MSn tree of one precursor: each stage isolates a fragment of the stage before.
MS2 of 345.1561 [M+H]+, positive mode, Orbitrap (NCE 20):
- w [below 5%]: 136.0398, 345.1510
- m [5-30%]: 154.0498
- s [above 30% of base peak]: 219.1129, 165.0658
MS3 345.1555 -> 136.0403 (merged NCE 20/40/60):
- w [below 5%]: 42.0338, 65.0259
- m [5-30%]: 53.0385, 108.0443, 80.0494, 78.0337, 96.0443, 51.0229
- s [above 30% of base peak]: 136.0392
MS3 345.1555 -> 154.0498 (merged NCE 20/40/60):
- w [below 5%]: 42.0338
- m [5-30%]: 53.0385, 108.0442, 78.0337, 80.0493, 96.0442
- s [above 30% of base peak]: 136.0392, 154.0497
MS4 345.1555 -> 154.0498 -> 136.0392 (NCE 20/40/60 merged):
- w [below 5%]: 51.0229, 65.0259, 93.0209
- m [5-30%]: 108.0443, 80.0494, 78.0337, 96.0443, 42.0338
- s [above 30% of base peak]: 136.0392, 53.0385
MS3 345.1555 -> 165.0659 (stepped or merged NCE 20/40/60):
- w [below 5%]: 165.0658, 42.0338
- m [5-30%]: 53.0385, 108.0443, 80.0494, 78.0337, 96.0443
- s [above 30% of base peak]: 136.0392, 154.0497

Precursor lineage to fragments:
C17H21N4O4+ -(C10H15N3O2)-> C7H6NO2+
C17H21N4O4+ -(C9H12N2O2)-> C8H9N2O2+
Give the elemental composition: C17H20N4O4
Molecular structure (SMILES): COc1nccnc1OC1CCCN(C(=O)c2cccn(C)c2=O)C1
